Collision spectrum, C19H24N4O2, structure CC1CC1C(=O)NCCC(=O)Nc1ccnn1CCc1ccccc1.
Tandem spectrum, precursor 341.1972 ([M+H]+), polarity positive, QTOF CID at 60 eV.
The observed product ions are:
77.039 [23][C6H5+] 79.054 [23][C6H7+] 83.049 [28][C5H7O+] 103.055 [21][C8H7+] 105.070 [100][C8H9+] 120.056 [3][C6H6N3+] 134.097 [10]
CCS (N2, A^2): 183.9
